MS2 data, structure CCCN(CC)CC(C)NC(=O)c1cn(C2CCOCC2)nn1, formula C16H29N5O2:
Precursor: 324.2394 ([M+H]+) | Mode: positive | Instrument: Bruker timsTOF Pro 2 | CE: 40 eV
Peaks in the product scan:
msms = [(83.049, 0.04, "C5H7O+"), (85.065, 0.06, "C5H9O+"), (86.097, 0.24, "C5H12N+"), (88.112, 0.02, "C5H14N+"), (94.066, 0.03, "C6H8N+"), (100.112, 0.09, "C6H14N+"), (121.077, 0.04, "C7H9N2+"), (122.060, 0.03, "C7H8NO+"), (125.072, 1.00, "C6H9N2O+"), (128.144, 0.48, "C8H18N+"), (129.103, 0.04, "C6H13N2O+"), (137.072, 0.16, "C7H9N2O+"), (151.088, 0.02), (153.078, 0.15, "C6H9N4O+"), (171.150, 0.07, "C9H19N2O+"), (179.119, 0.07), (209.129, 0.03), (237.136, 0.41, "C11H17N4O2+")]
